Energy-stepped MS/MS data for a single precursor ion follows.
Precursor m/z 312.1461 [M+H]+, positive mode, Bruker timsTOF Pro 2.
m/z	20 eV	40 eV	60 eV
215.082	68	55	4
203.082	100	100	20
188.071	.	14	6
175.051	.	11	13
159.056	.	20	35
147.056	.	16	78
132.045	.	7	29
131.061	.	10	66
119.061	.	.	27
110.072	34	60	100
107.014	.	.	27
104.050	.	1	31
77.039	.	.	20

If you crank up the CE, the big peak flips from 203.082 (C11H11N2O2+) to 110.072 (C5H8N3+).
- Which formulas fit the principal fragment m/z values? 215.082 C12H11N2O2+; 203.082 C11H11N2O2+; 175.051 C9H7N2O2+; 159.056 C9H7N2O+; 147.056 C8H7N2O+; 131.061 C8H7N2+; 110.072 C5H8N3+; 107.014 C6H3O2+
- what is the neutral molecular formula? C16H17N5O2
- What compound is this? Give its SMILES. Cn1ccc(NCc2c[nH]nc2-c2ccc3c(c2)OCCO3)n1
